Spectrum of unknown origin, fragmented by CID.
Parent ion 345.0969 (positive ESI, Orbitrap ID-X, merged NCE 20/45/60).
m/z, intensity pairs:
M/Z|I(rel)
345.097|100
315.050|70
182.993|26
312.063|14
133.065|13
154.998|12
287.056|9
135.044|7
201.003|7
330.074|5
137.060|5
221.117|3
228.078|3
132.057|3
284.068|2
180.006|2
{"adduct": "[M+H]+", "neutral_mass": "344.0896", "precursor_ion": "C18H17O7+", "fragments": "330.074 C17H14O7+, 315.050 C16H11O7+, 312.063 C17H12O6+, 287.056 C15H11O6+", "neutral_losses": "CH3 (a methyl radical) to 330.074", "formula": "C18H16O7", "rdbe": "11", "class": "O-methylated flavonoids", "np_class": "Shikimates and Phenylpropanoids; Flavonoids; Flavones", "groups": "phenol; methoxy; benzene ring", "name": "Nevadensin", "smiles": "COc1ccc(-c2cc(=O)c3c(O)c(OC)c(O)c(OC)c3o2)cc1"}
